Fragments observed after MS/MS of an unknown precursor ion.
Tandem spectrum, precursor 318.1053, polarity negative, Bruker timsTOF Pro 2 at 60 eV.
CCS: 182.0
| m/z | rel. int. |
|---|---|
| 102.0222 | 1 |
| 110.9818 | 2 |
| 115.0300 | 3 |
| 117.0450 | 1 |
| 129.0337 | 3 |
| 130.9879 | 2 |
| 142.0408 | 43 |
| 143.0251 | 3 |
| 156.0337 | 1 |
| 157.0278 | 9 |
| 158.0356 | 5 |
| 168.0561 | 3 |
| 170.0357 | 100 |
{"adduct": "[M-H]-", "formula": "C16H15F2N3O2", "smiles": "N1C(=O)CN(C(=O)C2CCC(F)(F)CC2)c2cc(C#N)ccc21"}
